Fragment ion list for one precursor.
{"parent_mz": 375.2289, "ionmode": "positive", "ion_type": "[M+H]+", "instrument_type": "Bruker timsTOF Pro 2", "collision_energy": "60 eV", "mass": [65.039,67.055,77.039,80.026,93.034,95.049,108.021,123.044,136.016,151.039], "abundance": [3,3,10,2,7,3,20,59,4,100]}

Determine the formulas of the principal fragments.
151.039 C8H7O3+, 123.044 C7H7O2+, 93.034 C6H5O+, 77.039 C6H5+, 65.039 C5H5+
Interpret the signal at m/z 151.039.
C8H7O3+
Any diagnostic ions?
77.039 = phenyl
Empirical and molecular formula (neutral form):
C21H30N2O4
Determine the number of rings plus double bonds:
8
What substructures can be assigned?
amide; methoxy; benzene ring
Annotation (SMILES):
C1CN(C(=O)c2ccc(OCC(C)C)c(OC)c2)CCN(C(=O)C2CC2)C1
